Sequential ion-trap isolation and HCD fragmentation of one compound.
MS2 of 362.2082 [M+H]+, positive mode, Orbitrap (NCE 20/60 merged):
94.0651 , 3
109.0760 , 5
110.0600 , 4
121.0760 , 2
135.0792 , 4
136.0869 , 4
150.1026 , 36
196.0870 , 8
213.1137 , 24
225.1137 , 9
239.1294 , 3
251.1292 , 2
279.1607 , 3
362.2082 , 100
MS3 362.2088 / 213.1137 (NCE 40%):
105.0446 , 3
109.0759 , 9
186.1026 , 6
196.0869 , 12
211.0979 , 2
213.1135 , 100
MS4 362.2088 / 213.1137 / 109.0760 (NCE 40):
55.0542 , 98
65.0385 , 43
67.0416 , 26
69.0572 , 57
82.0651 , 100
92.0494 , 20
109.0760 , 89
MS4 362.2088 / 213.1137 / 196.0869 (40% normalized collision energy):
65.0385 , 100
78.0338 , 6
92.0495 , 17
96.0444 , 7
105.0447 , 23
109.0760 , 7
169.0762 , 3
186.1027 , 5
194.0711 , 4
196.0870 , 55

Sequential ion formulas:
C20H24N7+, minus C8H11N3 gives C12H13N4+, minus C6H4N2 gives C6H9N2+
C20H24N7+, minus C8H11N3 gives C12H13N4+, minus H3N gives C12H10N3+
Formula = C20H23N7
Smiles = Cc1nc(C2CCCN(c3nc(-c4cccnc4)nc4c3CCC4)C2)n[nH]1
